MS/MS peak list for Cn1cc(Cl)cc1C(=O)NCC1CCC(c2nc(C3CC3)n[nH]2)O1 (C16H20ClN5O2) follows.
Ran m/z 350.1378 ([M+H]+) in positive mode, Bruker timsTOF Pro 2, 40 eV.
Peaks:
110.0719; 0.040 <C5H8N3+>
114.0113; 0.061 <C5H5ClN+>
136.0875; 0.038 <C7H10N3+>
138.0670; 0.039 <C6H8N3O+>
142.0065; 1.000 <C6H5ClNO+>
148.0881; 0.056
162.1037; 0.040
174.1035; 0.207 <C10H12N3+>
192.1141; 0.057
217.1094; 0.040
235.1197; 0.087 <C11H15N4O2+>
Ion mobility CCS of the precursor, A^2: 183.5
